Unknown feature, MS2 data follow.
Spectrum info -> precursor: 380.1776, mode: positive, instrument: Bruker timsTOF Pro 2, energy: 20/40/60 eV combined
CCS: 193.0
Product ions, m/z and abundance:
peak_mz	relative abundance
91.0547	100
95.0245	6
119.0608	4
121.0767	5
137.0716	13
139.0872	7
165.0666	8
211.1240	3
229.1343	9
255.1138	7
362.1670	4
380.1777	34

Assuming [M+H]+, what neutral mass results? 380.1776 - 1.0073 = 379.1703 Da.
Elemental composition C22H22FN3O2 (+1.9 ppm, RDBE 13), picked from 78 formulas within 10 ppm.
Explaining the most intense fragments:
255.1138 C15H15N2O2+, loss of C7H8FN
165.0666 C8H9N2O2+, loss of C14H14FN
119.0608 C7H7N2+, loss of C15H16FNO2
95.0245 C4H3N2O+, loss of C18H20FNO
91.0547 C7H7+, loss of C15H16FN3O2; benzyl/tropylium
Structural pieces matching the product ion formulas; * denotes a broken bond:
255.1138 *C(=O)C1CCOC1c1ccnn1Cc1ccccc1
165.0666 *C(=O)C1CCOC1c1ccnn1*
91.0547 *Cc1ccccc1
Answer: C22H22FN3O2, Cc1cc(F)ccc1NC(=O)C1CCOC1c1ccnn1Cc1ccccc1
